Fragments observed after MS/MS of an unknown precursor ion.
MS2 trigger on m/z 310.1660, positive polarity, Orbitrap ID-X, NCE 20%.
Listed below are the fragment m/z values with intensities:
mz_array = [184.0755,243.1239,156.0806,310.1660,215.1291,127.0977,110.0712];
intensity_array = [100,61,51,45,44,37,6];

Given [M+H]+, one obtains M = 310.1660 - 1.0073 = 309.1587 Da.
Formula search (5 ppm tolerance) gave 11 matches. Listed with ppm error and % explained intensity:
C17H19N5O -0.8 ppm, 100%
C9H23N7O3S +1.3 ppm, 35%
C9H21ClFN9 -1.7 ppm, 100%
C14H20FN5O2 -4.5 ppm, 46%
Rather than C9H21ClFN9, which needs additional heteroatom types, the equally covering C17H19N5O is selected (-0.8 ppm, RDBE 11).
Consistent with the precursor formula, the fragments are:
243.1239 C13H15N4O+, loss of C4H5N
215.1291 C12H15N4+, loss of C5H5NO
184.0755 C12H10NO+, loss of C5H10N4
156.0806 C11H10N+, loss of C6H10N4O
127.0977 C5H11N4+, loss of C12H9NO
110.0712 C5H8N3+, loss of C12H12N2O
Putative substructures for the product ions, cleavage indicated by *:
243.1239 *C(C(=O)NCCc1ncn(C)n1)c1ccccc1
184.0755 *C(=O)C(c1ccccc1)n1cccc1
156.0806 *C(c1ccccc1)n1cccc1
127.0977 *NCCc1ncn(C)n1
Compound: N-[2-(1-methyl-1H-1,2,4-triazol-3-yl)ethyl]-2-phenyl-2-(1H-pyrrol-1-yl)acetamide. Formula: C17H19N5O. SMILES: n1(C(C(=O)NCCc2ncn(C)n2)c2ccccc2)cccc1.
